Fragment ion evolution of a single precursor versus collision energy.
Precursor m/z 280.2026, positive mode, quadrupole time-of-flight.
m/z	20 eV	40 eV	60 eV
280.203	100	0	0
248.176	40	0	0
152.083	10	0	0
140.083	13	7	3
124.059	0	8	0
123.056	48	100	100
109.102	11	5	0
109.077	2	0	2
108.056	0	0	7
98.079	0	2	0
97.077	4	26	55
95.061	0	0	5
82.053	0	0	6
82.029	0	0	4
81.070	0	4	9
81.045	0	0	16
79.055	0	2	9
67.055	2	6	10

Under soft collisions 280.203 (C15H26N3O2+) leads; under hard collisions 123.056 (C6H7N2O+) leads.
Anyone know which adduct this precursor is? [M+H]+
Molecular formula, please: C15H25N3O2
What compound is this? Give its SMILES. COCCC1(CNC(=O)c2cc(C)nn2C)CCCC1
Compound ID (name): N-{[1-(2-methoxyethyl)cyclopentyl]methyl}-1,3-dimethyl-1H-pyrazole-5-carboxamide
